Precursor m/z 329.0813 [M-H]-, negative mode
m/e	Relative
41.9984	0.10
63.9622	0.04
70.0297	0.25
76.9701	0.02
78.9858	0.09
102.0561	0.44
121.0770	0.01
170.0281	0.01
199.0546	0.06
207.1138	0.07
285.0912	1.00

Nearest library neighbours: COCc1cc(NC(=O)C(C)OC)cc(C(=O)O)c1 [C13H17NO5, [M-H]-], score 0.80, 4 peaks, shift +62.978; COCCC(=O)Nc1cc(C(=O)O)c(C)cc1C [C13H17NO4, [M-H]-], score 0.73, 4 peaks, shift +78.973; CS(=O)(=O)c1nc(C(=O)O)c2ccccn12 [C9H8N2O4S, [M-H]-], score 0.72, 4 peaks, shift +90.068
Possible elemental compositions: C13H18N2O6S (+0.1 ppm), C8H17Cl2FN8O (-0.2 ppm), C15H23O2PS2 (+2.6 ppm), C13H16ClFN4O3 (-2.8 ppm), C15H20Cl2N2O2 (-4.9 ppm); 42 CHNOPSFCl formulas within 5 ppm
Which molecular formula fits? C13H18N2O6S
Give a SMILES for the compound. COC(C)(C(=O)O)C(=O)NCc1ccccc1NS(C)(=O)=O
Instrument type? Orbitrap ID-X, MSn scans merged into one pseudo-MS2
Collision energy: stepped or merged NCE 15/20/40/60
